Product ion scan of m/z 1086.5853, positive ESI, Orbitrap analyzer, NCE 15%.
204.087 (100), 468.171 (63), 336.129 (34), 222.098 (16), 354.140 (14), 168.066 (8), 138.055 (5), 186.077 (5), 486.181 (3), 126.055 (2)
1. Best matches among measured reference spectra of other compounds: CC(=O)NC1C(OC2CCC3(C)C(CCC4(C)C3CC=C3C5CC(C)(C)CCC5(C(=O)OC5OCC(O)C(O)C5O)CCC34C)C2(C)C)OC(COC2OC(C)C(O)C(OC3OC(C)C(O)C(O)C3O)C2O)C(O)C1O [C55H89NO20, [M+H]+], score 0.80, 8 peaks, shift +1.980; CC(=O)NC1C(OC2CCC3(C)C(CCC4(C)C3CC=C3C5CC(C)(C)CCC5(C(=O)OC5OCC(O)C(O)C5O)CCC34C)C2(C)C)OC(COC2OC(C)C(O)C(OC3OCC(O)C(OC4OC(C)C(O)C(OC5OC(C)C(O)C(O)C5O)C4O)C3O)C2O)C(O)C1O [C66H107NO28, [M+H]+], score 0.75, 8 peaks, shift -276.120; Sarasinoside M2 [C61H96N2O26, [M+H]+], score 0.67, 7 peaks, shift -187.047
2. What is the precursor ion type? [M+H]+
3. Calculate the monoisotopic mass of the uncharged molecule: 1085.5771
4. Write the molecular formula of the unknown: C54H87NO21
5. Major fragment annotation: 468.171 C18H30NO13+; 204.087 C8H14NO5+
6. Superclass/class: Terpene glycosides
7. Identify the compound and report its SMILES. CC(=O)NC1C(OC2CCC3(C)C(CCC4(C)C3CC=C3C5CC(C)(C)CCC5(C(=O)OC5OC(CO)C(O)C(O)C5O)CCC34C)C2(C)C)OC(COC2OCC(O)C(O)C2OC2OCC(O)C(O)C2O)C(O)C1O
